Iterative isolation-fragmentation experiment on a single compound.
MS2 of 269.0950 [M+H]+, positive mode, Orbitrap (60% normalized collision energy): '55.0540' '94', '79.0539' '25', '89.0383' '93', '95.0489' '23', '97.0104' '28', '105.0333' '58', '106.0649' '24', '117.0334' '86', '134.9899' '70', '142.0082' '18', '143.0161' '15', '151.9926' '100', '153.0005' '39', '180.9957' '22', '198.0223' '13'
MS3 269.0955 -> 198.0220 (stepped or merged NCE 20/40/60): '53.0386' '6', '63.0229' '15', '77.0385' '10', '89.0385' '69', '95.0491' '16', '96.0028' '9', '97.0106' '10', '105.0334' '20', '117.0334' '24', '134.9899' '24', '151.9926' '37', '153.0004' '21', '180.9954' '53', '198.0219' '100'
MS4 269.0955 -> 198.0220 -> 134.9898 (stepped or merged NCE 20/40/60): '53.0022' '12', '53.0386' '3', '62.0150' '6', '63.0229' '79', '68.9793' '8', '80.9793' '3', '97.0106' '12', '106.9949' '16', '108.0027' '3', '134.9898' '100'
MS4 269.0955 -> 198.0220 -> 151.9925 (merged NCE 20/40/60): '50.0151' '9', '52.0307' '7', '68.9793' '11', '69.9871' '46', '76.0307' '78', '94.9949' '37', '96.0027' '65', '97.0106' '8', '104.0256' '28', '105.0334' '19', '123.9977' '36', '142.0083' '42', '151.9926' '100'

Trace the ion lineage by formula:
C12H17N2O3S+ -(C4H9N)-> C8H8NO3S+ -(CH5NO2)-> C7H3OS+
C12H17N2O3S+ -(C4H9N)-> C8H8NO3S+ -(CH4NO)-> C7H4O2S+
FORMULA	C12H16N2O3S
SMILES	Cc1ccc(S(N)(=O)=O)c(C(=O)NCC2CC2)c1
